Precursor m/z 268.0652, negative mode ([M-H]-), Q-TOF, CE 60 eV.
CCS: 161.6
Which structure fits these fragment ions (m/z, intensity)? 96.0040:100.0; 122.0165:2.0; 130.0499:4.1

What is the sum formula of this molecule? C12H15NO4S. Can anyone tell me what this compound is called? 4-[2-(thiophen-2-yl)propanoyl]morpholine-3-carboxylic acid. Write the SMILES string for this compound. CC(C(=O)N1CCOCC1C(=O)O)c1cccs1.
